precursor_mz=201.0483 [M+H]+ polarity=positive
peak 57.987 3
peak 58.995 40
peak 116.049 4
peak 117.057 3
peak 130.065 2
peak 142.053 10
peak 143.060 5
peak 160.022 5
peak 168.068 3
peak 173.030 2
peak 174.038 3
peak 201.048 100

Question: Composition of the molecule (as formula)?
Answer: C11H8N2S
Question: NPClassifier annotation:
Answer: Alkaloids > Tryptophan alkaloids
Question: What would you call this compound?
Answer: Camalexin
Question: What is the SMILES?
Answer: c1ccc2c(-c3nccs3)c[nH]c2c1
Question: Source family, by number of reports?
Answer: Brassicaceae
Question: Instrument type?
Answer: Orbitrap ID-X
Question: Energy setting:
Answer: stepped or merged NCE 20/60
